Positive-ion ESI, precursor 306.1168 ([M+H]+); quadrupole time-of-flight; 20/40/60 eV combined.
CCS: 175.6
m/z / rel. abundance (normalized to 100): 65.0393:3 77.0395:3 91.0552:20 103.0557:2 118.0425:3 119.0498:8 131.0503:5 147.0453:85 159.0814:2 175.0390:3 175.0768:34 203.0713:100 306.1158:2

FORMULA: C16H19NO3S
SMILES: C1=C(C(=O)N2CCSCC2)COc2ccc(OCC)cc21
